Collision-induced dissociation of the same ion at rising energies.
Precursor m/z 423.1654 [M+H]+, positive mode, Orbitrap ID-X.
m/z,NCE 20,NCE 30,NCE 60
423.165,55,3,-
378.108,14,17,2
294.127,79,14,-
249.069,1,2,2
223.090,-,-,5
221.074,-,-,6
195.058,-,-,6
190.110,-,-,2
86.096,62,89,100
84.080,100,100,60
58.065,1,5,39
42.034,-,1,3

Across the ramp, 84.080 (C5H10N+) is the base peak at the low end and 86.096 (C5H12N+) at the high end.
For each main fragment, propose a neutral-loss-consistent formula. 378.108 C18H18F2N3O2S+, 294.127 C14H20N3O2S+, 86.096 C5H12N+, 84.080 C5H10N+, 58.065 C3H8N+
Molecular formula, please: C20H24F2N4O2S
Resolved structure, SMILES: CN(C)CCCn1c2c(c(SCC(=O)Nc3ccc(F)cc3F)nc1=O)CCC2
